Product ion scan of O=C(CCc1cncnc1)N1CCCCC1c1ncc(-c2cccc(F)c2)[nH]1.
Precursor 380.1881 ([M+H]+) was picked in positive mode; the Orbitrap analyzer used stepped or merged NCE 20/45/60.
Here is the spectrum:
high, >30%: m/z 70.0651 [C4H8N+], 84.0808 [C5H10N+], 163.0668 [C9H8FN2+], 177.0826 [C10H10FN2+], 229.1140 [C14H14FN2+], 380.1881 [C21H23FN5O+]
mid, 5-30%: m/z 136.0559, 175.0669 [C10H8FN2+]
